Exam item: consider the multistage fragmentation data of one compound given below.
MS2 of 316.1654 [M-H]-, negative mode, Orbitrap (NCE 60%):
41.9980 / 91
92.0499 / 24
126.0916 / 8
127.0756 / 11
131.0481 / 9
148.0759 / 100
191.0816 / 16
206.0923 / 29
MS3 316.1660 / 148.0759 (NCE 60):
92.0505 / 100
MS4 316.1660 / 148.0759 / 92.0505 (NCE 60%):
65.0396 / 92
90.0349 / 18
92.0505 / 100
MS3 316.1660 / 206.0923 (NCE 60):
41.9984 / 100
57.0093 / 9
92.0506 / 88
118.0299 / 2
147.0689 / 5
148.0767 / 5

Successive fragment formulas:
C17H22N3O3-, minus C8H12N2O2 gives C9H10NO-, minus C3H4O gives C6H6N-
C17H22N3O3-, minus C7H10O gives C10H12N3O2-
1. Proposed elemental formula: C17H23N3O3
2. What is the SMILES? c1cc(NC(=O)CC)ccc1C(=O)NNC(=O)C1CCCCC1
3. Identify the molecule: N-(4-{[2-(cyclohexylcarbonyl)hydrazino]carbonyl}phenyl)propanamide
